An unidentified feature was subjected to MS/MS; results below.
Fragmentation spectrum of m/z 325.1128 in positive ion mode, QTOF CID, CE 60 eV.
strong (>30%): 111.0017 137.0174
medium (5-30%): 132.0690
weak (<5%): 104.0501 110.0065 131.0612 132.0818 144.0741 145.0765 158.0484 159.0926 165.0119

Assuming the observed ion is [M+H]+, M is 325.1128 - 1.0073 = 324.1055 Da.
Of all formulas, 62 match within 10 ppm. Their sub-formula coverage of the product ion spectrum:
C14H17FN4O2S -0.3 ppm, 99%
C15H21N2O2PS -1.9 ppm, 99%
C17H16N4OS +3.2 ppm, 99%
Rather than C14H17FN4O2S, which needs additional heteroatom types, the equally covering C17H16N4OS is selected (+3.2 ppm, RDBE 12).
Product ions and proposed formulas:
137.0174 C6H5N2S+, loss of C11H12N2O
132.0690 C8H8N2+, loss of C9H9N2OS
Suggested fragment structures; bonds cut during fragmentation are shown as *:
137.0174 *Cc1cn2ccsc2n1
132.0690 *Nc1ccc2c(ccn2*)c1
Annotated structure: N-(1-ethyl-1H-indol-5-yl)-2-{imidazo[2,1-b][1,3]thiazol-6-yl}acetamide (C17H16N4OS), CCn1ccc2cc(NC(=O)Cc3cn4ccsc4n3)ccc21
